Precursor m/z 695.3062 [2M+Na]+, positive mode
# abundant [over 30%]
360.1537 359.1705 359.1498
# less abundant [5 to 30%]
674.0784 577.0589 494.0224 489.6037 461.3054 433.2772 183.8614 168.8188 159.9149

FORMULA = C19H20N4O2
INSTRUMENT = Bruker timsTOF Pro 2
COLLISION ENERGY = 20 eV
CCS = 257.6
